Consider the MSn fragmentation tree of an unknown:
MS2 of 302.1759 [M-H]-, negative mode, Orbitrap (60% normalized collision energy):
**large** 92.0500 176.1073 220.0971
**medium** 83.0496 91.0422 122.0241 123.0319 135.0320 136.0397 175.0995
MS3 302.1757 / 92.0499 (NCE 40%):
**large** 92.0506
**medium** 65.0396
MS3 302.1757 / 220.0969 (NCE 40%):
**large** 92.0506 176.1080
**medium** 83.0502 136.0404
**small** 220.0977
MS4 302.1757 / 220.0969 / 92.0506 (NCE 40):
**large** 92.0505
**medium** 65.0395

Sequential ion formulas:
C18H24NO3-, minus C12H18O3 gives C6H6N-
C18H24NO3-, minus C6H10 gives C12H14NO3-, minus C6H8O3 gives C6H6N-
1. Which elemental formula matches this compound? C18H25NO3
2. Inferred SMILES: CCCCC(=O)Nc1ccc(C(=O)OC2CCCCC2)cc1
3. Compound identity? cyclohexyl 4-(pentanoylamino)benzoate
